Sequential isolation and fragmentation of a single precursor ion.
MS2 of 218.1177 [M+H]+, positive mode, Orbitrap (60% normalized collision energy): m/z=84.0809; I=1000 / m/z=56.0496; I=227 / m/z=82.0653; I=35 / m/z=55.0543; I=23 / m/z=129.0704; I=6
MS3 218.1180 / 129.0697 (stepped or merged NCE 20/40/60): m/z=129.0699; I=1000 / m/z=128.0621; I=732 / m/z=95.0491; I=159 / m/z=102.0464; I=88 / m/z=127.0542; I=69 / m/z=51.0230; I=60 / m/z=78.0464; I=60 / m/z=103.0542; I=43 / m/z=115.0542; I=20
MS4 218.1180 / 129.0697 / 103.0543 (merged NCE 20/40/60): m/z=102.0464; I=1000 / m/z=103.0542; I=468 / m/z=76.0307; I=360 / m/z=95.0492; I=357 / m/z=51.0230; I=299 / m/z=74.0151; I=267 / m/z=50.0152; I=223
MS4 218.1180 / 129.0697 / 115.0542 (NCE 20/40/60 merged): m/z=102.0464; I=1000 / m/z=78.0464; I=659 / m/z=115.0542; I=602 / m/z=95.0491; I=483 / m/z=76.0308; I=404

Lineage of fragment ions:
C13H16NO2+, minus C3H7NO2 gives C10H9+, minus C2H2 gives C8H7+
C13H16NO2+, minus C3H7NO2 gives C10H9+, minus CH2 gives C9H7+
{"formula": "C13H15NO2", "name": "Securinine", "smiles": "O=C1C=C2C=CC3CC2(O1)C1CCCCN31", "reported_from": "Flueggea suffruticosa, Flueggea virosa and 2 more"}
